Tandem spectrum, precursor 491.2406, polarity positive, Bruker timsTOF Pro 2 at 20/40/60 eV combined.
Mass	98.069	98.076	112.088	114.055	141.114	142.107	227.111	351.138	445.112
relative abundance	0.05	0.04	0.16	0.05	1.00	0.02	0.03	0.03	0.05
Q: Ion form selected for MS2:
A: [2M+H]+
Q: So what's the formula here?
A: C13H15N3O2
Q: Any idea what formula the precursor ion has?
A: C26H31N6O4+
Q: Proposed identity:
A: N-(2-ethoxyphenyl)-3-methyl-1H-pyrazole-5-carboxamide
Q: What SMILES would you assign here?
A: CCOc1ccccc1NC(=O)c1cc(C)n[nH]1
